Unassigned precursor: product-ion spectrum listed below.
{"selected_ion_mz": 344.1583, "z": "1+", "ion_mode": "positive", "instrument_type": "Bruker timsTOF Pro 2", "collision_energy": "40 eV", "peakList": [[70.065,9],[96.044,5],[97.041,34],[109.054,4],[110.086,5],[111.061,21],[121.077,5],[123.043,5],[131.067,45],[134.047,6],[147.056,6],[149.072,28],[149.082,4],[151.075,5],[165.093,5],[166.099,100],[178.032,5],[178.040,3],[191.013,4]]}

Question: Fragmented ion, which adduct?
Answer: [M+H]+
Question: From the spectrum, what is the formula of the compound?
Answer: C16H20F3N3O2
Question: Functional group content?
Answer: amide, phenol, pyrrolidine, trifluoromethyl
Question: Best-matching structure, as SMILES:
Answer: O=C(C1CCCC(C(F)(F)F)C1)N1CCCC1c1ccc(O)nn1
